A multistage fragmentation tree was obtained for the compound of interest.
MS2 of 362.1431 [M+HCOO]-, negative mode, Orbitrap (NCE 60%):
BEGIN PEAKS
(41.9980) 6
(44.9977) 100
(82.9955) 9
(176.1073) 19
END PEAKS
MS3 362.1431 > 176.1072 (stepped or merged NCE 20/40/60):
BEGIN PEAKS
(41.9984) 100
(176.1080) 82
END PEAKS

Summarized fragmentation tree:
C19H24NO4S- -(C8H10O3S)-> C11H14NO-
Question: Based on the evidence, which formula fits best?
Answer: C18H23NO2S
Question: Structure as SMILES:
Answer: CC(C)(C)c1ccc(C(=O)NCCC(O)c2cccs2)cc1
